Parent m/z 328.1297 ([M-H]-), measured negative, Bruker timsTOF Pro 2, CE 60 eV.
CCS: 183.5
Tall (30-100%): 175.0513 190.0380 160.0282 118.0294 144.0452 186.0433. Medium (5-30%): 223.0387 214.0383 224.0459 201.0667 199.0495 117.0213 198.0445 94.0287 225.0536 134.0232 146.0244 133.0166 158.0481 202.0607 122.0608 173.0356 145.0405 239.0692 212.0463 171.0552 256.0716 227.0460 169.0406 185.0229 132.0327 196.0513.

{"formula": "C17H19N3O4", "smiles": "CNC(=O)c1cc(OC)ccc1NC(=O)c1coc(C2CCC2)n1"}
